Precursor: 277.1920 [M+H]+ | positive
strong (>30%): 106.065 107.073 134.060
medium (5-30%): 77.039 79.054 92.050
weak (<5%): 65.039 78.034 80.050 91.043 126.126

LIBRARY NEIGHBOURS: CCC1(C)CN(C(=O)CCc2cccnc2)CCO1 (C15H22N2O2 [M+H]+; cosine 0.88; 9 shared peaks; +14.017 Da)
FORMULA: C16H24N2O2
PRECURSOR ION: C16H25N2O2+
NAME: 1-(5-hydroxy-3,3-dimethylazepan-1-yl)-2-(6-methylpyridin-3-yl)ethan-1-one
SMILES: Cc1ccc(CC(=O)N2CCC(O)CC(C)(C)C2)cn1
INSTRUMENT: Bruker timsTOF Pro 2
COLLISION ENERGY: 60 eV
CCS: 171.3
